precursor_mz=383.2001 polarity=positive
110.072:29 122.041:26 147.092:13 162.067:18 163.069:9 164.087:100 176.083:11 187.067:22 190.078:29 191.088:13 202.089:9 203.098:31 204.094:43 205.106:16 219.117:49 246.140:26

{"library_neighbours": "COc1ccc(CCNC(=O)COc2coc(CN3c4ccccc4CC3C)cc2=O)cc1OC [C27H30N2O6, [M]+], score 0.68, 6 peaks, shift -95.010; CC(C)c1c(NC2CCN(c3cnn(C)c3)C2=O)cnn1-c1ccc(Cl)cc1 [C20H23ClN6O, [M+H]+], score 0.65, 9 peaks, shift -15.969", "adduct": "[M+H]+", "formula": "C20H23FN6O", "fragments": "246.140 C14H17FN3+, 204.094 C11H11FN3+, 203.098 C12H12FN2+, 190.078 C10H9FN3+, 187.067 C11H8FN2+, 162.067 C8H8N3O+, 147.092 C9H11N2+, 110.072 C5H8N3+", "smiles": "CCCc1c(NC2CCN(c3cnn(C)c3)C2=O)cnn1-c1ccc(F)cc1", "name": "3-{[1-(4-fluorophenyl)-5-propyl-1H-pyrazol-4-yl]amino}-1-(1-methyl-1H-pyrazol-4-yl)pyrrolidin-2-one", "instrument": "Bruker timsTOF Pro 2", "collision_energy": "40 eV", "ccs": "199.6"}
